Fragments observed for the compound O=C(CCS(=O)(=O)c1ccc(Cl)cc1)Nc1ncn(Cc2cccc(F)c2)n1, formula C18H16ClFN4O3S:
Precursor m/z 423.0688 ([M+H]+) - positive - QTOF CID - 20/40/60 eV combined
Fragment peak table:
m/z: 83.029; Int: 5
m/z: 109.045; Int: 100 (C7H6F+)
m/z: 111.000; Int: 3 (C6H4Cl+)
m/z: 130.972; Int: 14 (C5H4ClS+)
m/z: 158.967; Int: 86
m/z: 193.089; Int: 83
m/z: 229.089; Int: 8
m/z: 230.988; Int: 9 (C9H8ClO3S+)
m/z: 247.100; Int: 33
m/z: 423.070; Int: 76 (C18H17ClFN4O3S+)
